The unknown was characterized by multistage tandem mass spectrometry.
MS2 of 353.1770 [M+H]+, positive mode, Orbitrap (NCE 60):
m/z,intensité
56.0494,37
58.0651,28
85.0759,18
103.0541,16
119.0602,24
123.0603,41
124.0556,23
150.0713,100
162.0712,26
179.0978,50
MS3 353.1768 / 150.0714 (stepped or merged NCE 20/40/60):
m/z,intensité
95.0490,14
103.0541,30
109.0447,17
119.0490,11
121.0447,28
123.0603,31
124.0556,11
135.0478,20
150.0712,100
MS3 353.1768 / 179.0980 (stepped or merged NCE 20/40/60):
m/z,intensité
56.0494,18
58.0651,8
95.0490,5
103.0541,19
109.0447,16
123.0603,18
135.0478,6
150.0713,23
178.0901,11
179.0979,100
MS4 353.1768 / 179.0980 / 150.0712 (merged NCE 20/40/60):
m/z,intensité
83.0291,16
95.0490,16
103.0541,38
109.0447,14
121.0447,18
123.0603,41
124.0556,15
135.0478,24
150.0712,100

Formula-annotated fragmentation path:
C20H22FN4O+, minus C11H13N3O gives C9H9FN+
C20H22FN4O+, minus C10H10N2O gives C10H12FN2+, minus CH3N gives C9H9FN+
Q: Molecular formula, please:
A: C20H21FN4O
Q: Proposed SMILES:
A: CC(C(=O)N1CCNC(c2cccc(F)c2)C1)n1cnc2ccccc21
